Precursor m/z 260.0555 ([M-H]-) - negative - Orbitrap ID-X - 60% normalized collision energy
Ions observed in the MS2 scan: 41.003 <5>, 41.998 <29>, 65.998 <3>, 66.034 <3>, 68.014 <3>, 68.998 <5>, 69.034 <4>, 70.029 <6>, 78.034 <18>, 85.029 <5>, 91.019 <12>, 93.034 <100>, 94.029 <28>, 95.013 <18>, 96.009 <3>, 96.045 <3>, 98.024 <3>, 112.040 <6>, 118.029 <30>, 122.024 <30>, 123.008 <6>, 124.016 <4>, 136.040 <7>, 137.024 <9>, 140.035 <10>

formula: C13H11NO5
name: (+)-DHMEQ
smiles: O=C1C=C(NC(=O)c2ccccc2O)C(O)C2OC12
